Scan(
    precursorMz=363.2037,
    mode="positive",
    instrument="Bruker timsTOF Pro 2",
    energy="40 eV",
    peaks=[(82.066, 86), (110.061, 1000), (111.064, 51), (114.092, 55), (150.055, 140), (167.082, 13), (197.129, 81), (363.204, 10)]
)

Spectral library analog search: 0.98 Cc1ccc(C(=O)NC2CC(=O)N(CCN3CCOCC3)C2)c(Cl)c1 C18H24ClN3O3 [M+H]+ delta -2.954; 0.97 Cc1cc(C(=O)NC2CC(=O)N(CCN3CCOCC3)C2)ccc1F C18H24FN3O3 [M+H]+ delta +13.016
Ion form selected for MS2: [M+H]+
Possible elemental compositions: C18H26N4O4 (+2.8 ppm), C19H27FN4S (+6.6 ppm), C23H26N2O2 (-8.3 ppm); 40 CHNOPSFCl formulas within 10 ppm
Provide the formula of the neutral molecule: C18H26N4O4
Name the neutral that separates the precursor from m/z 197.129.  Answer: C8H10N2O2
Report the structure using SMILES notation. COc1nc(C)ccc1C(=O)NC1CC(=O)N(CCN2CCOCC2)C1
Proper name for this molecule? 2-methoxy-6-methyl-N-{1-[2-(morpholin-4-yl)ethyl]-5-oxopyrrolidin-3-yl}pyridine-3-carboxamide
